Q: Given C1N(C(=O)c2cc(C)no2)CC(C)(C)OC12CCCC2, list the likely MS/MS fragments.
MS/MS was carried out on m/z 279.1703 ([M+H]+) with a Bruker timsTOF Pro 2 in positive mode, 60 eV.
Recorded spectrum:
```text
122.0968 ... 3
110.0243 ... 63
109.0410 ... 4
108.0815 ... 3
105.0707 ... 3
96.0810 ... 2
94.0664 ... 4
91.0548 ... 10
84.0451 ... 7
82.0295 ... 100
81.0707 ... 70
79.0550 ... 96
77.0395 ... 44
```
